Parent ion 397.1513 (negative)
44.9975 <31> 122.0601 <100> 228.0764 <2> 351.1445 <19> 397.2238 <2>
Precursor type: [M+HCOO]-. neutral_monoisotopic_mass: 352.1535. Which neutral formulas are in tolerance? C19H28O2S2 (+0.1 ppm), C11H21F5N4O3 (-0.8 ppm), C19H20N4O3 (-1.3 ppm), C18H24O7 (+2.5 ppm), C16H29FO3S2 (-3.2 ppm); 30 CHNOPSFCl formulas within 5 ppm. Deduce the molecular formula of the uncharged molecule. C19H20N4O3. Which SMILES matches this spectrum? O=C(NCC(O)c1ccc(-n2cccn2)cc1)c1noc2c1CCCC2. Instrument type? Orbitrap ID-X. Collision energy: NCE 15.
